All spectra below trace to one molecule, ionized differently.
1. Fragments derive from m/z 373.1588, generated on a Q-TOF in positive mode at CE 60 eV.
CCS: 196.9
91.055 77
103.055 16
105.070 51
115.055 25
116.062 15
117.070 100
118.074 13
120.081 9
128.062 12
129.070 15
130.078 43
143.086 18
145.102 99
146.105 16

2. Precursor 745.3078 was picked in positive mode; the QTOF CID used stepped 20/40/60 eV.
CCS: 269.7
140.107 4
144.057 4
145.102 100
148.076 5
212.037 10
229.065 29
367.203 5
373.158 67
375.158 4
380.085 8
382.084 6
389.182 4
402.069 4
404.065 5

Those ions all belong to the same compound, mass 372.1515 from 373.1588 as [M+H]+, 372.1503 from 745.3078 as [2M+H]+.
Formula	C20H24N2O3S
Fragments	from the [M+H]+ precursor, 145.102 C11H13+, 130.078 C10H10+, 117.070 C9H9+, 105.070 C8H9+, 91.055 C7H7+
Smiles	Cc1cc(S(N)(=O)=O)cc(C(=O)NC2CC(C)(C)c3ccccc32)c1C
